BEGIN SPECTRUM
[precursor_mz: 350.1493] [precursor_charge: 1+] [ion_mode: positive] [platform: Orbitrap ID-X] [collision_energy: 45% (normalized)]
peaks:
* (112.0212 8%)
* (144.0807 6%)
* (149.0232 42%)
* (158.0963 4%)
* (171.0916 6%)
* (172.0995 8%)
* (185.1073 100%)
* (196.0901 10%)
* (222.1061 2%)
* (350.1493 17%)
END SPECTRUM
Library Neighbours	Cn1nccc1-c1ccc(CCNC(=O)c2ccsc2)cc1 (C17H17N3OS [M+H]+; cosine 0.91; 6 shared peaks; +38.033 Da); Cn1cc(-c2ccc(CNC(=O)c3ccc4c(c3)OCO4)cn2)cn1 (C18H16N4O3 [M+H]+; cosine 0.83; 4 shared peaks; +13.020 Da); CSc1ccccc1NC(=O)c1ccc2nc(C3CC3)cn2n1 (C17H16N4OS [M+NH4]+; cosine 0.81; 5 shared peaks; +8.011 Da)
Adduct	[M+H]+
Neutral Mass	349.1426
Formula	C20H19N3O3
Rdbe	13
Smiles	Cn1nccc1-c1ccc(CCNC(=O)c2ccc3c(c2)OCO3)cc1
